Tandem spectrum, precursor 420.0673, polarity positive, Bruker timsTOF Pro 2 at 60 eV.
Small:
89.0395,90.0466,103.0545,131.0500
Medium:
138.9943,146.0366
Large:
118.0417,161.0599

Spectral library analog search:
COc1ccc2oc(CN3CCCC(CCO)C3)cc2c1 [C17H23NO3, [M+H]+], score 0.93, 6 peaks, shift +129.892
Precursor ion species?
[M+H]+
Possible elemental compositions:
C12H17Cl2F6N3O2 (-0.4 ppm), C20H18ClNO5S (+1.4 ppm), C13H10ClF4N9O (-7.8 ppm), C16H11F6N5S (-9.3 ppm); 259 CHNOPSFCl formulas within 10 ppm
Predicted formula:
C20H18ClNO5S
Top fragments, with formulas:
161.0599 C10H9O2+; 131.0500 C9H7O+; 90.0466 C7H6+
Which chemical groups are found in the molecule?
amide; sulfone; methoxy; benzene ring; furan; aryl chloride
Identify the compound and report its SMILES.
COc1cccc2cc(CNC(=O)C3(S(=O)(=O)c4ccc(Cl)cc4)CC3)oc12
